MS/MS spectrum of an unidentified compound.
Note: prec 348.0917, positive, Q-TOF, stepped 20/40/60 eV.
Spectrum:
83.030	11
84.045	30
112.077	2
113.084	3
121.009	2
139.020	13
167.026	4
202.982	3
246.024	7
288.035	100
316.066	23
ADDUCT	[M+H]+
FORMULA	C14H18FNO6S
SMILES	COCCC1COCCN1S(=O)(=O)c1ccc(C(=O)O)c(F)c1
NAME	2-fluoro-4-{[3-(2-methoxyethyl)morpholin-4-yl]sulfonyl}benzoic acid
